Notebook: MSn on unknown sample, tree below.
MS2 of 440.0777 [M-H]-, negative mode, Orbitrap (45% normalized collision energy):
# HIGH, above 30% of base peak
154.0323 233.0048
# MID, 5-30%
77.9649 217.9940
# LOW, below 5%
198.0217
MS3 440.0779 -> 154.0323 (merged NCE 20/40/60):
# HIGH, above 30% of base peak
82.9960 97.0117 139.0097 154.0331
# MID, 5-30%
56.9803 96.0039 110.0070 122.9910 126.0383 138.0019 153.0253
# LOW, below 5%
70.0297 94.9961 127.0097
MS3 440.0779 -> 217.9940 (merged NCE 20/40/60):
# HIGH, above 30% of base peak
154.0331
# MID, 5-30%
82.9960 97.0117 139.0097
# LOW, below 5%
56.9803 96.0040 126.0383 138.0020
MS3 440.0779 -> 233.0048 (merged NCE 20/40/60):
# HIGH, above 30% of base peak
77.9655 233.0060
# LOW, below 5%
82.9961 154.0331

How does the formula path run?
C18H22N3O4S3- -(C11H14N2O3S2)-> C7H8NOS-
C18H22N3O4S3- -(C11H14N2OS)-> C7H8NO3S2-
C18H22N3O4S3- -(C11H13NOS)-> C7H9N2O3S2-
formula	C18H23N3O4S3
smiles	CN(C)C(=O)c1csc(S(=O)(=O)N2CCC(C(=O)NCc3cccs3)CC2)c1
name	1-{[4-(DIMETHYLCARBAMOYL)THIOPHEN-2-YL]SULFONYL}-N-[(THIOPHEN-2-YL)METHYL]PIPERIDINE-4-CARBOXAMIDE
